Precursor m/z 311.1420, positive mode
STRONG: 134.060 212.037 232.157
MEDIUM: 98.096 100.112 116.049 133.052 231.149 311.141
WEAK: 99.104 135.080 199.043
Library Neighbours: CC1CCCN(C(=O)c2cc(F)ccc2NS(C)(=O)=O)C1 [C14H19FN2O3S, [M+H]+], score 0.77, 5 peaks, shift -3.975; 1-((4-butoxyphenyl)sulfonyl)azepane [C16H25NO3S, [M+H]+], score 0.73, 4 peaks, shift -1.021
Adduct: [M+H]+
Formula: C15H22N2O3S
Smiles: CC1CCN(C(=O)c2ccccc2N(C)S(C)(=O)=O)CC1
Instrument: Orbitrap ID-X
Collision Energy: NCE 30%
